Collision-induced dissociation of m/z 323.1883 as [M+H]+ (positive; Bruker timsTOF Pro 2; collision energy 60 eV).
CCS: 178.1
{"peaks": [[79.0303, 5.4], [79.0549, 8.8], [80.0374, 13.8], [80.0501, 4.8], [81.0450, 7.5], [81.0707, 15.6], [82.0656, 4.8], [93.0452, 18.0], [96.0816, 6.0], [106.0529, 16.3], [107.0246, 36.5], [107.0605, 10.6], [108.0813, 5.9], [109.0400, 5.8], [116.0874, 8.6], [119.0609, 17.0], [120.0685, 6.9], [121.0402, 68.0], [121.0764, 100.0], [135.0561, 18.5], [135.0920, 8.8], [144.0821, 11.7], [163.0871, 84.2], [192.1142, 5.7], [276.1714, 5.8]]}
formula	C16H23FN4O2
smiles	NC(=O)C(F)C1CCN(C(=O)c2cnc3n2CCCCC3)CC1
